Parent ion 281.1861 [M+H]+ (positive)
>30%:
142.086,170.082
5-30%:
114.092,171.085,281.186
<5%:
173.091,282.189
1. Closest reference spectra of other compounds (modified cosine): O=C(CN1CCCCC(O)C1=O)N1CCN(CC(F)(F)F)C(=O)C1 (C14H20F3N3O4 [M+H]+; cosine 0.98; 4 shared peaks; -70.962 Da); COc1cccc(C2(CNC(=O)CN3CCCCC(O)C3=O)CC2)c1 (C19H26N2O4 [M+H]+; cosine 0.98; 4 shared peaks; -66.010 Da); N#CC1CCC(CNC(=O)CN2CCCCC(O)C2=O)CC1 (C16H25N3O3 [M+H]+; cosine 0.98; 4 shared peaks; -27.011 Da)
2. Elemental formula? C15H24N2O3
3. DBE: 5
4. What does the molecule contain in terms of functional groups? amide, lactam, alcohol
5. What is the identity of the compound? N-[(cyclohex-1-en-1-yl)methyl]-2-(3-hydroxy-2-oxoazepan-1-yl)acetamide
6. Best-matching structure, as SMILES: O=C(CN1CCCCC(O)C1=O)NCC1=CCCCC1
7. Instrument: Bruker timsTOF Pro 2
8. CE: 20 eV
9. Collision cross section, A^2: 167.9
